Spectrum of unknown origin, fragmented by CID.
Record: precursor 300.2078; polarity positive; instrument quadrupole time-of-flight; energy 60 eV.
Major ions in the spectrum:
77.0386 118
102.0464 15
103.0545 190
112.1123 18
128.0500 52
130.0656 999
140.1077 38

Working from [M+H]+: M = 300.2078 - 1.0073 = 299.2005 Da.
10 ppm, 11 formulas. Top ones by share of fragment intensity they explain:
C15H26FN3O2 -1.3 ppm, 13%
C18H25N3O +2.5 ppm, 100%
C11H22FN9 +7.7 ppm, 24%
The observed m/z 140.1077 matches C8H14NO+, which is contained in C18H25N3O and absent from C11H22FN9.
Formula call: C18H25N3O | +2.5 ppm | RDBE 8
The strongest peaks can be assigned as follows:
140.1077 C8H14NO+, loss of C10H12N2
130.0656 C9H8N+, loss of C9H18N2O
128.0500 C9H6N+, loss of C9H20N2O
77.0386 C6H5+, loss of C12H21N3O; phenyl
On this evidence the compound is rac-(2R,4R)-N-[(1H-indol-2-yl)methyl]-N,1,2-trimethylpiperidine-4-carboxamide (C18H25N3O), SMILES CC1CC(C(=O)N(C)Cc2cc3ccccc3[nH]2)CCN1C.
